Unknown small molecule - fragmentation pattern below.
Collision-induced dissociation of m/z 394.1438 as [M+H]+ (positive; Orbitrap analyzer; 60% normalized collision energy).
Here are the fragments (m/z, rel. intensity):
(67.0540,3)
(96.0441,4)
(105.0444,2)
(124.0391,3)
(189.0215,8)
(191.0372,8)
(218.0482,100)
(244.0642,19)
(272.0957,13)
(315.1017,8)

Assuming [M+H]+, subtracting the adduct gives 394.1438 - 1.0073 = 393.1365 Da for the neutral.
64 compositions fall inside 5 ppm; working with C21H20ClN5O (+2.3 ppm; RDBE 14).
Assign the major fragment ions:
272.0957 C15H15ClN3+, loss of C6H6N2O
244.0642 C13H11ClN3+, loss of C8H10N2O
218.0482 C11H9ClN3+, loss of C10H12N2O
191.0372 C10H8ClN2+, loss of C11H13N3O
189.0215 C10H6ClN2+, loss of C11H15N3O
Substructures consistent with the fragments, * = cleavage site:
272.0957 *C1CCN(c2ccc(-c3ccccc3Cl)nn2)CC1
191.0372 *c1ccc(-c2ccccc2Cl)nn1
189.0215 *c1ccc(-c2ccccc2Cl)nn1
Structure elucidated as O=C(NC1CCN(c2ccc(-c3ccccc3Cl)nn2)CC1)c1ccccn1; its formula is C21H20ClN5O.
